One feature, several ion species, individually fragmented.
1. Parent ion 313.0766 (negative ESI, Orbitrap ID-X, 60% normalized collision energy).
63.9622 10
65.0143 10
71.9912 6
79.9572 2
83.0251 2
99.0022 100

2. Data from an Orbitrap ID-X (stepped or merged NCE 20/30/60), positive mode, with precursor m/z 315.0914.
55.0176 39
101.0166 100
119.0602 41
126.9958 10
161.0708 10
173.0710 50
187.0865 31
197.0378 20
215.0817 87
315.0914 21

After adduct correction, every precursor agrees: 314.0839 from 313.0766 as [M-H]-, 314.0841 from 315.0914 as [M+H]+.
Q: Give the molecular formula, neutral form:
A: C15H14N4O2S
Q: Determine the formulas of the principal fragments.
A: from the [M+H]+ precursor, 215.0817 C12H11N2O2+, 173.0710 C10H9N2O+, 119.0602 C7H7N2+, 101.0166 C3H5N2S+, 55.0176 C3H3O+
Q: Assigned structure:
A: O=C(CCCc1nc(-c2ccccc2)no1)Nc1nccs1
Q: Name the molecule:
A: 4-(3-phenyl-1,2,4-oxadiazol-5-yl)-N-(1,3-thiazol-2-yl)butanamide
